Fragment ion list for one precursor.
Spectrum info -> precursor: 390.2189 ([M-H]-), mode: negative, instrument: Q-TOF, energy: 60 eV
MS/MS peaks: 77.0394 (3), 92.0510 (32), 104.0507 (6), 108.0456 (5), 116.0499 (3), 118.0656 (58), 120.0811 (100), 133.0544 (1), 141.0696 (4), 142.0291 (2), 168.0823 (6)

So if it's [M-H]-, the molecule itself is 390.2189 + 1.0073 = 391.2262 Da.
Of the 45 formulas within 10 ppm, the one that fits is C24H29N3O2 (+0.5 ppm, RDBE 12).
Peak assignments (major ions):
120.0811 C8H10N-, loss of C16H18N2O2
118.0656 C8H8N-, loss of C16H20N2O2
116.0499 C8H6N-, loss of C16H22N2O2
108.0456 C6H6NO-, loss of C18H22N2O
104.0507 C7H6N-, loss of C17H22N2O2
92.0510 C6H6N-, loss of C18H22N2O2
77.0394 C6H5-, loss of C18H23N3O2
Verdict: 2-amino-N-(4-{[ethyl(phenyl)carbamoyl]methyl}phenyl)spiro[3.3]heptane-2-carboxamide, formula C24H29N3O2, SMILES CCN(C(=O)Cc1ccc(NC(=O)C2(N)CC3(CCC3)C2)cc1)c1ccccc1.
